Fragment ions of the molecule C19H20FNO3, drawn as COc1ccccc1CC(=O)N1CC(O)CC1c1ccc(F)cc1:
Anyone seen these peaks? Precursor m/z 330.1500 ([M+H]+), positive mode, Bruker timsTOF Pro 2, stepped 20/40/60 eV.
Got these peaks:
330.151(63) C19H21FNO3+,312.140(10) C19H19FNO2+,296.121(3) C19H17FO2+,208.098(8) C11H14NO3+,182.098(4) C10H13FNO+,164.088(56) C10H11FN+,147.061(24) C10H8F+,146.053(9) C10H7F+,127.055(10) C10H7+,121.065(100) C8H9O+,109.045(2) C7H6F+,93.070(9) C7H9+,91.055(94) C7H7+,86.060(6) C4H8NO+,65.039(3)
Ion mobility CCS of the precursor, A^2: 173.9
